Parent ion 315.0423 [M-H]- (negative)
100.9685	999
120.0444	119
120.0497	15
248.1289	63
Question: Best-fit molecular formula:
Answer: C13H11F3N2O2S
Question: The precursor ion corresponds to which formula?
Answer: C13H10F3N2O2S-
Question: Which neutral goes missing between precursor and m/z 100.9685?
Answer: C12H10N2O2
Question: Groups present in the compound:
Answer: amide, thioether, benzene ring, pyridine, trifluoromethyl
Question: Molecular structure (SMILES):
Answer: O=C(NCCSC(F)(F)F)c1cc2ccccc2c(=O)[nH]1
Question: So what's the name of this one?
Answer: 1-oxo-N-{2-[(trifluoromethyl)sulfanyl]ethyl}-1,2-dihydroisoquinoline-3-carboxamide
Question: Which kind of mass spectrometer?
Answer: Bruker timsTOF Pro 2
Question: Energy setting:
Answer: stepped 20/40/60 eV
Question: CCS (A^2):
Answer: 175.7
